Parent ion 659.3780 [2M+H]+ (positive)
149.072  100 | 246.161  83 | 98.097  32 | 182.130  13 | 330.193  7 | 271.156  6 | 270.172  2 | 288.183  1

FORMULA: C17H23N5O2
SMILES: Cc1nc(C2CCCCCN2C(=O)c2[nH]nc3c2CCCC3)no1
INSTRUMENT: Bruker timsTOF Pro 2
COLLISION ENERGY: 60 eV
CCS: 254.8
